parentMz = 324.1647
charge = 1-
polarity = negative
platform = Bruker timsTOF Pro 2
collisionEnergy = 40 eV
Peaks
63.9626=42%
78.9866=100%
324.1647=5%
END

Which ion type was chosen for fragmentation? [M-H]-. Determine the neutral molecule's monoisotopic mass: 325.1712. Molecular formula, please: C17H27NO3S. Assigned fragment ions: 78.9866 CH3O2S-, 63.9626 O2S-. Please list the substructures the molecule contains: amide; sulfone. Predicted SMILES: C(NC(=O)C1C2CC3CC(C2)CC1C3)C1(CS(C)(=O)=O)CC1.
